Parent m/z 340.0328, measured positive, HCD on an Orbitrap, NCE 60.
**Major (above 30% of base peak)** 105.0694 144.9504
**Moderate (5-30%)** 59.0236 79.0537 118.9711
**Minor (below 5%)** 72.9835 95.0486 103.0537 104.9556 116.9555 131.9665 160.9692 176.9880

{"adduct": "[M+H]+", "candidate_formulas": "C9H6ClF4N7O (-1.0 ppm), C8H11Cl2N7O4 (+1.7 ppm), C11H10Cl2F3N5 (-3.0 ppm), C14H14ClN3OS2 (-3.4 ppm); 56 CHNOPSFCl formulas within 5 ppm", "formula": "C14H14ClN3OS2", "rdbe": "9", "class": "Thiophene carboxylic acids and derivatives", "smiles": "c1cccc(C(C)NC(=S)NNC(=O)c2ccc(Cl)s2)c1"}
